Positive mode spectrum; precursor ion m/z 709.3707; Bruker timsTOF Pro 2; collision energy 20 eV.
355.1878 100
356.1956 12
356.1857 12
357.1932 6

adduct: [2M+H]+
formula: C18H22N6O2
precursor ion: C36H45N12O4+
